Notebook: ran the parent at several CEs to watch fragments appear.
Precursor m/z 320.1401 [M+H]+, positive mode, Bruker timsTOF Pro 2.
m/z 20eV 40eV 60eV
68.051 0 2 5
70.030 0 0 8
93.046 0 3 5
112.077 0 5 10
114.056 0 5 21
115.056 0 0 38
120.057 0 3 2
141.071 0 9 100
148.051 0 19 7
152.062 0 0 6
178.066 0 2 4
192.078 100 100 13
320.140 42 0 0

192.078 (C9H10N3O2+) rules the low-energy spectrum, and 141.071 (C11H9+) rules the high-energy one.
formula: C19H17N3O2
smiles: N#Cc1nc(Cc2cccc3ccccc23)oc1N1CCOCC1
